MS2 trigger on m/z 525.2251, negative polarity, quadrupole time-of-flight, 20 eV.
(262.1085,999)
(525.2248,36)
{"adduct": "[2M-H]-", "neutral_mass": "263.1158", "formula": "C14H17NO4", "fragments": "262.1085 C14H16NO4-"}
